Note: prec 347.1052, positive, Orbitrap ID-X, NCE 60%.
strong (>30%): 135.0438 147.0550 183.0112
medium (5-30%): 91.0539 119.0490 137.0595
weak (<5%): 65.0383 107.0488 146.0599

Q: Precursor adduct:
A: [M+H]+
Q: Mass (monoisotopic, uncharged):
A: 346.0987
Q: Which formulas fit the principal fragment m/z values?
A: 183.0112 C8H7O3S+, 147.0550 C8H7N2O+, 91.0539 C7H7+
Q: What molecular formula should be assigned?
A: C17H18N2O4S
Q: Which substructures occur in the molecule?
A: sulfonamide; benzene ring; pyridine
Q: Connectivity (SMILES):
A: O=S(=O)(c1ccc2c(c1)CCO2)N1CC(Oc2ccnc(C)c2)C1
Q: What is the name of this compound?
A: 4-{[1-(2,3-dihydro-1-benzofuran-5-sulfonyl)azetidin-3-yl]oxy}-2-methylpyridine
